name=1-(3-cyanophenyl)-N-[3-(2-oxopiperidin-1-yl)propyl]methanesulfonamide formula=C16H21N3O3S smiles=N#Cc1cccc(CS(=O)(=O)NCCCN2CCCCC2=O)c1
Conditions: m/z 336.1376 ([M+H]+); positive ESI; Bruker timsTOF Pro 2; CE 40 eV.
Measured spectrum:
|mass|int|assignment|
|---:|---:|---:|
|84.081|0.33|C5H10N+|
|89.039|0.08|C7H5+|
|100.076|0.05|C5H10NO+|
|112.076|0.50|C6H10NO+|
|116.050|1.00|C8H6N+|
|140.108|0.53|C8H14NO+|
Ion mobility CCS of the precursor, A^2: 170.3
